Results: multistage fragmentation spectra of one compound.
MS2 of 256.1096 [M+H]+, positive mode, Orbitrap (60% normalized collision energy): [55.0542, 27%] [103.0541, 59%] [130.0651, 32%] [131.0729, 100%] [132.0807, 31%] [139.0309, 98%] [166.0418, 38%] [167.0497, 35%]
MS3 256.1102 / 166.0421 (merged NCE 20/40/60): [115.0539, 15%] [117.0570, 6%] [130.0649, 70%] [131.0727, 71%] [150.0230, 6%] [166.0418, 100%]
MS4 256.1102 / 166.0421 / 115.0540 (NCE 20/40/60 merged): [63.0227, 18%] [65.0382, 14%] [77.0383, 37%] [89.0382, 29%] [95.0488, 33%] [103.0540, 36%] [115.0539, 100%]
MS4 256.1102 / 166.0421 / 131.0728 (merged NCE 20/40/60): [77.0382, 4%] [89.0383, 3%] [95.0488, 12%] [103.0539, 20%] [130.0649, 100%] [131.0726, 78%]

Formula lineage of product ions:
C13H19ClNO2+, minus C4H10O2 gives C9H9ClN+, minus ClH2N gives C9H7+
C13H19ClNO2+, minus C4H10O2 gives C9H9ClN+, minus Cl gives C9H9N+
Formula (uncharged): C13H18ClNO2. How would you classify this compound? Organoheterocyclic compounds / Oxazinanes. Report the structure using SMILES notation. CC1NC(C)(C)COC1(O)c1cccc(Cl)c1. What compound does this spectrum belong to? Radafaxine.
